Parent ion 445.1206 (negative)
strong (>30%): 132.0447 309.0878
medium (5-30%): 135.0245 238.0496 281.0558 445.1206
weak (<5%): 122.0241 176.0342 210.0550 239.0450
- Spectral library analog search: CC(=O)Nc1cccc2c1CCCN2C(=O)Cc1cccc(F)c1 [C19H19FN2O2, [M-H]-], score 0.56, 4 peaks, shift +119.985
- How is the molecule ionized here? [M-H]-
- Formula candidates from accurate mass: C25H19FN2O5 (+0.2 ppm), C16H22N4O11 (-1.4 ppm), C12H27ClN8O4S2 (-1.4 ppm), C25H22N2O4S (-4.8 ppm); 144 CHNOPSFCl formulas within 5 ppm
- Identify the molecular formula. C25H19FN2O5
- Structure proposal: O=C(Cc1ccc(F)cc1)Nc1c(C(=O)Nc2ccc3c(c2)OCCO3)oc2ccccc12
- Instrument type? Orbitrap ID-X
- Collision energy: NCE 20/30/60 merged
